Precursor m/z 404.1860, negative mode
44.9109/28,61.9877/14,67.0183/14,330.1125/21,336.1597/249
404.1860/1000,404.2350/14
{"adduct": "[M-H]-", "candidate_formulas": "C20H27F4NO3 (+1.4 ppm), C25H27NO4 (-1.8 ppm), C18H24FN7O3 (+2.0 ppm), C20H30F3NO2S (-4.1 ppm); 46 CHNOPSFCl formulas within 5 ppm", "formula": "C25H27NO4", "precursor_ion": "C25H26NO4-", "fragments": "336.1597 C21H22NO3-", "groups": "ester, ketone, benzene ring, furan", "smiles": "CCCCOC(=O)C1=C(C)NC2=C(C(=O)CC(c3ccccc3)C2)C1c1ccco1", "instrument": "Orbitrap ID-X", "collision_energy": "NCE 20"}
